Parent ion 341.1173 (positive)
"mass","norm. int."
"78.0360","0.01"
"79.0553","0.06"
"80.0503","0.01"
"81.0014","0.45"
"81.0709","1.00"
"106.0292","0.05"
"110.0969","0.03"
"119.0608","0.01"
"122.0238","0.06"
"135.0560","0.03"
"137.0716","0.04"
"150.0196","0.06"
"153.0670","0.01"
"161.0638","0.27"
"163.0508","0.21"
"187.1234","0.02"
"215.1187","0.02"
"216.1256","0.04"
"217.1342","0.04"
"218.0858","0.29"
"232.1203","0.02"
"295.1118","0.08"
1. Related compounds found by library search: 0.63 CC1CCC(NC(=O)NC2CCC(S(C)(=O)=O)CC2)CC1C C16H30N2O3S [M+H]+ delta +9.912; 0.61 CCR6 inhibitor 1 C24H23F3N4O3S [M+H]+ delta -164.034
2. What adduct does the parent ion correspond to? [M+H]+
3. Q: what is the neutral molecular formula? C15H20N2O5S
4. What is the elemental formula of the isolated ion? C15H21N2O5S+
5. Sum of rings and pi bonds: 7
6. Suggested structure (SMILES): CN(C(=O)c1ccc(C(=O)O)nc1)C1CCCCC1S(C)(=O)=O
7. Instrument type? Bruker timsTOF Pro 2
8. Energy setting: 40 eV
9. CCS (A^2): 176.6
